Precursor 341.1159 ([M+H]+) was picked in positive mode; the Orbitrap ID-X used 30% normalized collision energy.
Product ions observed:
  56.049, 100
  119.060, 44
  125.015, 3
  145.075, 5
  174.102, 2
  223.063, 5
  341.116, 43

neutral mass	340.1091
precursor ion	C18H18ClN4O+
fragments	145.075 C9H9N2+, 119.060 C7H7N2+, 56.049 C3H6N+
diagnostic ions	125.015 = chlorobenzyl
formula	C18H17ClN4O
rdbe	12
groups	urea; benzene ring; imidazole; aryl chloride
smiles	O=C(NCc1ccc(Cl)cc1)N1CC(n2cnc3ccccc32)C1
